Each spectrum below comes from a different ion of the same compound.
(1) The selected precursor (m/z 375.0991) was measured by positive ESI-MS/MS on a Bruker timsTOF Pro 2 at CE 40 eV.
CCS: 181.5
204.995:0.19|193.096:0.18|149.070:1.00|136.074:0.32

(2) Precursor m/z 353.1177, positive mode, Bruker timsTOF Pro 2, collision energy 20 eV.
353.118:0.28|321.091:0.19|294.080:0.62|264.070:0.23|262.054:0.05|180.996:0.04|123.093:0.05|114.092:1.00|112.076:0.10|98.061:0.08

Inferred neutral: 352.1099 from 375.0991 as [M+Na]+, 352.1104 from 353.1177 as [M+H]+
- Provide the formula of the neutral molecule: C16H20N2O5S
- Peak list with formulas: from the [M+H]+ precursor, 321.091 C15H17N2O4S+, 294.080 C14H16NO4S+, 264.070 C13H14NO3S+, 114.092 C6H12NO+, 112.076 C6H10NO+
- Compound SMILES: CNC(=O)C1(COC)CCCN1S(=O)(=O)c1cccc2ccoc12
